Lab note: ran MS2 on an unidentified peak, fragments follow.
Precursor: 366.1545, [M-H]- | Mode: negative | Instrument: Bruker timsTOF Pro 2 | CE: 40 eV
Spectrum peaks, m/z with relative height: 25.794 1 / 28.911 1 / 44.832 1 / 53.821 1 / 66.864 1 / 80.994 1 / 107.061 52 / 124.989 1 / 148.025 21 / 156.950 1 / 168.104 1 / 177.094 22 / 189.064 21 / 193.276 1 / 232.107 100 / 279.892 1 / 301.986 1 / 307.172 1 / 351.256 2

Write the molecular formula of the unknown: C17H20F3N5O. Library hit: 3-methyl-1-(2-methylpyridin-4-yl)-3-{[2-(trifluoromethyl)-5H,6H,7H,8H-imidazo[1,2-a]pyridin-6-yl]methyl}urea. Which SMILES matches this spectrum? Cc1cc(NC(=O)N(C)CC2CCc3nc(C(F)(F)F)cn3C2)ccn1.
